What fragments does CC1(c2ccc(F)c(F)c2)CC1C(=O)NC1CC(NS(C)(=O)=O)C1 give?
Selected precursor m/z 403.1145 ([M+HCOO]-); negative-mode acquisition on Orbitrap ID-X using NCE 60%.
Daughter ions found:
167.0680	100 C10H9F2-
165.0524	27 C10H7F2-
146.0283	50 C5H8NO2S-
139.0367	13 C8H5F2-
93.9968	24 CH4NO2S-
78.9858	12 CH3O2S-
44.9979	12
41.9983	46 CNO-
